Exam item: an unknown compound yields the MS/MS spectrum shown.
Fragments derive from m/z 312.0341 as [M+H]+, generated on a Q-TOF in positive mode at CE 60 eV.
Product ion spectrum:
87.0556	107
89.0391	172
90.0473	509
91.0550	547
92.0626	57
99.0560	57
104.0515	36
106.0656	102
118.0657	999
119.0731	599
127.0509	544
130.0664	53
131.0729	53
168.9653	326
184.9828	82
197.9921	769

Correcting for [M+H]+, the parent compound comes out at 312.0341 - 1.0073 = 311.0268 Da.
Allowing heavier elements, C12H14BrN3O2 fits at -0.4 ppm (RDBE 7).
Diagnostic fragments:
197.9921 C8H9BrN+, loss of C4H6N2O2
168.9653 C7H6Br+, loss of C5H9N3O2
127.0509 C5H7N2O2+, loss of C7H8BrN
119.0731 C8H9N+, loss of C4H6BrN2O2
118.0657 C8H8N+, loss of C4H7BrN2O2
91.0550 C7H7+, loss of C5H8BrN3O2
90.0473 C7H6+, loss of C5H9BrN3O2
89.0391 C7H5+, loss of C5H10BrN3O2
87.0556 C3H7N2O+, loss of C9H8BrNO
Suggested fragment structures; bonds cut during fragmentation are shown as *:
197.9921 *CNc1ccc(Br)c(C)c1
168.9653 *c1ccc(Br)c(C)c1
127.0509 *CC(=O)N1CCNC1=O
119.0731 *CNc1ccc(*)c(C)c1
Match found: C12H14BrN3O2 / Cc1cc(NCC(=O)N2CCNC2=O)ccc1Br
